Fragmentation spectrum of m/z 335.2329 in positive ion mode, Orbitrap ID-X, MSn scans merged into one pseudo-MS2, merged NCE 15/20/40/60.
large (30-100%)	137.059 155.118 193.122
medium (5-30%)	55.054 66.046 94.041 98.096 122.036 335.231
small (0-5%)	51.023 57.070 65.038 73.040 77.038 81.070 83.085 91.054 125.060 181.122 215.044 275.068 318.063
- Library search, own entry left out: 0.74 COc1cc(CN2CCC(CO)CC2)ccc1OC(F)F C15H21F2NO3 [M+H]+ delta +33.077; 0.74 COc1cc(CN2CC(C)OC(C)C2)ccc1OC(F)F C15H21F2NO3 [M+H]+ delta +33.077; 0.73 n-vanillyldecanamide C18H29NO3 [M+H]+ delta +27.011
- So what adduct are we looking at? [M+H]+
- Which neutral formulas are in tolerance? C19H30N2O3 (-0.1 ppm), C17H32F2N2S (+0.6 ppm), C14H31ClN6O (+2.5 ppm), C12H27FN8O2 (+4.6 ppm); 7 CHNOPSFCl formulas within 5 ppm
- Give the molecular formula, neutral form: C19H30N2O3
- Peak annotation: 193.122 C12H17O2+, 155.118 C8H15N2O+, 137.059 C8H9O2+
- Any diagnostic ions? 57.070 = butyl cation
- Which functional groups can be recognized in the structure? methoxy, urea, benzene ring
- Identify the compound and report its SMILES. CCCCOc1ccc(CNC(=O)NC2CCCCC2)cc1OC
